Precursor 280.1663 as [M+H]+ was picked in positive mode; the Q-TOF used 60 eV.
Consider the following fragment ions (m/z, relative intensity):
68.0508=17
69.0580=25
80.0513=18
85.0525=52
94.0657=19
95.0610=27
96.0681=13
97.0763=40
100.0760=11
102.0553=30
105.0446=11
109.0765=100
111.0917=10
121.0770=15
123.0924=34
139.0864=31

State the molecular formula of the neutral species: C14H21N3O3
Structure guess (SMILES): C=CCOCC(=O)N1CCOCC1c1c(C)n[nH]c1C
